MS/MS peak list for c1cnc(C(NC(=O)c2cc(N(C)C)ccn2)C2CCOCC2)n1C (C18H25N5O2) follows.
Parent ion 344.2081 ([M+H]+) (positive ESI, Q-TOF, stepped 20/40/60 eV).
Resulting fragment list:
95.061 <0.12> [C5H7N2+], 121.077 <0.15> [C7H9N2+], 133.077 <0.12> [C8H9N2+], 147.093 <0.16> [C9H11N2+], 149.108 <0.83> [C9H13N2+], 161.108 <0.20> [C10H13N2+], 179.119 <0.96> [C10H15N2O+], 344.209 <1.00> [C18H26N5O2+]
CCS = 188.6
